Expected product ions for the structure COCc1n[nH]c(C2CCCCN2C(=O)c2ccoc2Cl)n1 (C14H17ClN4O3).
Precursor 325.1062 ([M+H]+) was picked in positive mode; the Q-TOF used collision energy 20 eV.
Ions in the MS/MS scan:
mz,intensity,formula
84.081,44,C5H10N+
128.975,28,C5H2ClO2+
148.087,19,C8H10N3+
210.006,6,
212.048,30,C10H11ClNO2+
229.100,6,
239.118,5,
242.032,7,
257.103,18,C13H13N4O2+
265.074,5,
276.053,5,C13H11ClN3O2+
293.080,45,C13H14ClN4O2+
325.107,100,C14H18ClN4O3+
Ion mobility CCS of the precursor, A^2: 171.2
